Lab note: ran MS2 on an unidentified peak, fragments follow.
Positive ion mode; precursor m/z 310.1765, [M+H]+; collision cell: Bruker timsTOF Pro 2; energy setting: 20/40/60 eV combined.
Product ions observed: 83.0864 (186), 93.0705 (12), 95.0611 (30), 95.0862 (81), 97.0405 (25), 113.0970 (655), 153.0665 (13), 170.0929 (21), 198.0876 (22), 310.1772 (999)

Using [M+H]+, the arithmetic 310.1765 - 1.0073 gives 309.1692 Da for M.
Formula: C15H23N3O4, +1.2 ppm, RDBE 6 (one of 21 candidates at 10 ppm).
Fragment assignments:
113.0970 C7H13O+, loss of C8H11N3O3
95.0862 C7H11+, loss of C8H13N3O4
95.0611 C5H7N2+, loss of C10H17NO4
83.0864 C6H11+, loss of C9H13N3O4
With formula C15H23N3O4, the structure that explains the spectrum is Cc1noc(COC2CN(C(=O)C3OCCC3C(C)C)C2)n1.
